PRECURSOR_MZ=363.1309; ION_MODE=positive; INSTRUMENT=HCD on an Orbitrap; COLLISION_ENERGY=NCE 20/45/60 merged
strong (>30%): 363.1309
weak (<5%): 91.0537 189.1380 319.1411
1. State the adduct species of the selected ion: [M+Na]+
2. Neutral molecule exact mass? 340.1423
3. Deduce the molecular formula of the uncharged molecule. C19H20N2O4
4. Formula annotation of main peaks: 91.0537 C7H7+
5. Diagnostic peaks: 91.0537 = benzyl/tropylium
6. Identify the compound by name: [1-(2-oxo-2-phenyl-ethylcarbamoyl)-ethyl]-carbamic acid benzyl ester
7. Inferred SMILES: c1ccc(C(=O)CNC(=O)C(C)NC(=O)OCc2ccccc2)cc1
